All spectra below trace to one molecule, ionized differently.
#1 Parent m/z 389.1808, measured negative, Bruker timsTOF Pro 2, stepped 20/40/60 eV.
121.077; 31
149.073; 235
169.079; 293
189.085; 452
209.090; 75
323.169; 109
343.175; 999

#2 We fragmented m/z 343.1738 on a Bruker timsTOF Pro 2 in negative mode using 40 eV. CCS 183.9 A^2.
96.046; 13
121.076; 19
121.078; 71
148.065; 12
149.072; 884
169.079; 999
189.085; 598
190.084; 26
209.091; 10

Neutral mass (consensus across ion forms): 344.1826 from 389.1808 as [M+HCOO]-; 344.1811 from 343.1738 as [M-H]-
{"formula": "C16H23F3N4O", "fragments": "from the [M+HCOO]- precursor, 343.175 C16H22F3N4O-; 323.169 C16H21F2N4O-; 189.085 C8H11F2N2O-; 121.077 C7H9N2-", "smiles": "O=C(NCc1[nH]nc2c1CCCC2)C1CCCN(CC(F)(F)F)C1"}
